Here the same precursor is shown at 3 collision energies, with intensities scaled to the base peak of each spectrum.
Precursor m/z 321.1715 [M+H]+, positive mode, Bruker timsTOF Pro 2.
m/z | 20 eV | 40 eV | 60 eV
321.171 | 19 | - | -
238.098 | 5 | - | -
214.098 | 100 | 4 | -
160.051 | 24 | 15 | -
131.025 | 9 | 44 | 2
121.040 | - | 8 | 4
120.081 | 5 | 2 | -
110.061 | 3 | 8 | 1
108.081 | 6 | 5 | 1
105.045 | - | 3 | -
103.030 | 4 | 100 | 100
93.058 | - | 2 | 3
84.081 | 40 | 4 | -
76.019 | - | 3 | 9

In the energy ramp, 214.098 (C12H12N3O+) starts as the base peak and 103.030 (C6H3N2+) ends as it.
- Exercise: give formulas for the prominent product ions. 214.098 C12H12N3O+; 160.051 C8H6N3O+; 131.025 C7H3N2O+; 103.030 C6H3N2+; 84.081 C5H10N+
- Elemental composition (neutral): C19H20N4O
- Connectivity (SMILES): Cc1cccc(NC2CCN(C(=O)c3cc(C#N)ccn3)CC2)c1
- What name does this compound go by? 2-{4-[(3-methylphenyl)amino]piperidine-1-carbonyl}pyridine-4-carbonitrile
